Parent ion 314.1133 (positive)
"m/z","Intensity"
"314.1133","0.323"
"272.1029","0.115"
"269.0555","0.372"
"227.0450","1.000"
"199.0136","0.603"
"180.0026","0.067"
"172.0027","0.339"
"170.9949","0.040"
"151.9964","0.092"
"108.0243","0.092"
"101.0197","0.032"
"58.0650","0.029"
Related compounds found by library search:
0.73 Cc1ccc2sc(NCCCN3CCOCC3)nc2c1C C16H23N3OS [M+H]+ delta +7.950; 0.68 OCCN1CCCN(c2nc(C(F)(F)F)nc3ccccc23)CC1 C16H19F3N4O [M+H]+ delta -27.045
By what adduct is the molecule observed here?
[M+H]+
Which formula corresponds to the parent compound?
C14H17F2N3OS
Which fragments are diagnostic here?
58.0650 = dimethyliminium
Structure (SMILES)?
CC(=O)N(CCCN(C)C)c1nc2c(F)cc(F)cc2s1
Instrument:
Orbitrap ID-X, MSn scans merged into one pseudo-MS2
CE:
stepped or merged NCE 20/30/40/60
